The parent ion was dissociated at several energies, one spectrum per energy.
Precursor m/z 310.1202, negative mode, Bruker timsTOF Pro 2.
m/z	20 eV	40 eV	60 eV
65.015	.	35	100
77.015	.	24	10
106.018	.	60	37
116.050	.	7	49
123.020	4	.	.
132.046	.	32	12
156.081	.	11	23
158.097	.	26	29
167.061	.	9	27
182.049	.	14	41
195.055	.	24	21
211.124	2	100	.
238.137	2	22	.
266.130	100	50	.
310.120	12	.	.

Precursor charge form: [M-H]-. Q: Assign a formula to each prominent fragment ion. 266.130 C16H16N3O-; 238.137 C15H16N3-; 195.055 C12H7N2O-; 182.049 C11H6N2O-; 158.097 C11H12N-; 156.081 C11H10N-; 132.046 C8H6NO-; 116.050 C8H6N-. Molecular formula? C17H17N3O3. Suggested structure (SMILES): O=C(O)c1cnc(C(=O)N2CCCCCc3ccccc32)cn1.
